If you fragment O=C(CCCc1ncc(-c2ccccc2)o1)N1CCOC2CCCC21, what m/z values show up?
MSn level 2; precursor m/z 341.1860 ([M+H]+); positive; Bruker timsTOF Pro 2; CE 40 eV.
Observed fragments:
**+++ (>30%)** 105.0338 [C7H5O+]; 186.0919 [C12H12NO+]; 214.0869 [C13H12NO2+]
**++ (5-30%)** 77.0391 [C6H5+]; 128.1073 [C7H14NO+]; 129.0703; 158.0969 [C11H12N+]
**+ (<5%)** 103.0543; 130.0681; 143.0733 [C10H9N+]; 158.0600 [C10H8NO+]; 168.0805 [C12H10N+]
CCS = 187.6
